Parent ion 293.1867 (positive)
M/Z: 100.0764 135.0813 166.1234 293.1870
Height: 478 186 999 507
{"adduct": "[M+H]+", "candidate_formulas": "C13H25FN2O4 (-1.4 ppm), C16H24N2O3 (+2.5 ppm), C14H26F2N2S (+3.2 ppm); 14 CHNOPSFCl formulas within 10 ppm", "formula": "C16H24N2O3", "smiles": "C1(C)OCCNC1C(=O)N(C)CCc1ccccc1OC", "name": "(2R,3S)-N-[2-(2-methoxyphenyl)ethyl]-N,2-dimethylmorpholine-3-carboxamide", "instrument": "Bruker timsTOF Pro 2", "collision_energy": "20 eV", "ccs": "160.9"}
